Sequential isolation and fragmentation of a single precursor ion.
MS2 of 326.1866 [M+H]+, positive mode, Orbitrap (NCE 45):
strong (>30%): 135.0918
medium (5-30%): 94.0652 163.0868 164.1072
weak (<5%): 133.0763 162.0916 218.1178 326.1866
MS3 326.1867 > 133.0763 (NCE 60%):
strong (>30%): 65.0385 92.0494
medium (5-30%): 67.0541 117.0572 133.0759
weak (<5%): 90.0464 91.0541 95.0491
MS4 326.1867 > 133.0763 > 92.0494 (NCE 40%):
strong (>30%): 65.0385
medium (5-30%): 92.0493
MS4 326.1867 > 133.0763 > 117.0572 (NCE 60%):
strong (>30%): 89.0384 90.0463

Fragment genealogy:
C19H24N3O2+ -(C11H15NO2)-> C8H9N2+ -(C2H3N)-> C6H6N+
C19H24N3O2+ -(C11H15NO2)-> C8H9N2+ -(H2N)-> C8H7N+
Formula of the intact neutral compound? C19H23N3O2. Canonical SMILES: COc1ccc2c(c1)CCN(C(=O)C1CCc3nc(C)[nH]c3C1)C2.
